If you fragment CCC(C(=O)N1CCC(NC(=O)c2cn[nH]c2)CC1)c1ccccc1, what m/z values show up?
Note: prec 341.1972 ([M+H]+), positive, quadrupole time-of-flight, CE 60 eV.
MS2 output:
m/z,Abund,assignment
84.0812,6.2,C5H10N+
91.0546,100.0,C7H7+
95.0245,14.3,C4H3N2O+
CCS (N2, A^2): 187.3
